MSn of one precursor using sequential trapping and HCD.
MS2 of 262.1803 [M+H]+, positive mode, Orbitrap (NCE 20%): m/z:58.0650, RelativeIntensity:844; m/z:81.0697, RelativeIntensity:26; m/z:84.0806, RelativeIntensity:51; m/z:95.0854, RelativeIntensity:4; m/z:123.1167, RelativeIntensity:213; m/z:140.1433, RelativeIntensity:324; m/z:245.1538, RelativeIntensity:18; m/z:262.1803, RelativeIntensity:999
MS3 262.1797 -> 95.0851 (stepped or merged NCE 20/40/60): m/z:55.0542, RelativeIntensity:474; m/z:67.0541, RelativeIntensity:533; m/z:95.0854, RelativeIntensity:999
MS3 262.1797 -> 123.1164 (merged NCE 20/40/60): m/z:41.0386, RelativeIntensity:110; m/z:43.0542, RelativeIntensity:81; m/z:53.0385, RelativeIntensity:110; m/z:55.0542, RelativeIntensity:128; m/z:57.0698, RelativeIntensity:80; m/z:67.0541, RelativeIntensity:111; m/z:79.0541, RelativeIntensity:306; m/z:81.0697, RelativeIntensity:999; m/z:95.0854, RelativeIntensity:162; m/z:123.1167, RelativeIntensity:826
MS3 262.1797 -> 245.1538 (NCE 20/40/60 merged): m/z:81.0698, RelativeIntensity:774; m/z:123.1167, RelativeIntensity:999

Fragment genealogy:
C16H24NO2+ -(C9H13NO2)-> C7H11+
C16H24NO2+ -(C7H9NO2)-> C9H15+
C16H24NO2+ -(H3N)-> C16H21O2+
{"formula": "C16H23NO2", "smiles": "CC1(C)CC(OC(=O)c2ccccc2)CC(C)(C)N1"}
